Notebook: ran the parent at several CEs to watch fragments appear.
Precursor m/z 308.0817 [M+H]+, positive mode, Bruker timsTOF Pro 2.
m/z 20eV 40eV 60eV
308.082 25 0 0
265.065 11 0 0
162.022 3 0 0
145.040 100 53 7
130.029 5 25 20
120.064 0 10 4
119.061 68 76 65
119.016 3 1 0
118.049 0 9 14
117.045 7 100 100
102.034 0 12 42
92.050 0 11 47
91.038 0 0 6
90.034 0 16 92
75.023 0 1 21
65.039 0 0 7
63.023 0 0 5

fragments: 130.029 C8H4NO+, 102.034 C7H4N+, 92.050 C6H6N+, 90.034 C6H4N+, 75.023 C6H3+
formula: C12H13N5O3S
smiles: c1ccc(-n2cnnn2)cc1C(=O)NC1CCS(=O)(=O)C1
